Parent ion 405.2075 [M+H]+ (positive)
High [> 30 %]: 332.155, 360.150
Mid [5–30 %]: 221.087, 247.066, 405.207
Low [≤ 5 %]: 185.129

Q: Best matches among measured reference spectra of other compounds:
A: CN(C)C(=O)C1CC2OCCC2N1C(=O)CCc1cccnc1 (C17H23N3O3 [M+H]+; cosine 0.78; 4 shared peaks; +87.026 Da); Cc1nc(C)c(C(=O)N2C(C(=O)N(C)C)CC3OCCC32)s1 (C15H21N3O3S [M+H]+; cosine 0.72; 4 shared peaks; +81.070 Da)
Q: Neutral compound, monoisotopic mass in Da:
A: 404.1994
Q: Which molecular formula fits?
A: C19H28N6O2S
Q: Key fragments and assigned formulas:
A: 360.150 C17H22N5O2S+, 332.155 C16H22N5OS+, 221.087 C10H13N4S+
Q: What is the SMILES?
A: CC(C)CC(NC(=O)N1CCN(c2ncnc3sccc23)CC1)C(=O)N(C)C
Q: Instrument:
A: Bruker timsTOF Pro 2
Q: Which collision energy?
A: 20 eV
Q: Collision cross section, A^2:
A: 192.1
